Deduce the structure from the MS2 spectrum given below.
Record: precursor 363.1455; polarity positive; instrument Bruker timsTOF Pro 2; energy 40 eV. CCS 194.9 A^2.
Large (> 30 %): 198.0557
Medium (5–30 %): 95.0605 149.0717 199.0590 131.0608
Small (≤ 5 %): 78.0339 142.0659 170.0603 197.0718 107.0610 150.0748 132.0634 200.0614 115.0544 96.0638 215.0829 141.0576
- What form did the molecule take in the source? [M+H]+
- State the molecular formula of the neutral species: C20H18N4O3
- Resolved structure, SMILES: O=C(CCNC(=O)c1ccc(Oc2cccnc2)cc1)Nc1ccccn1
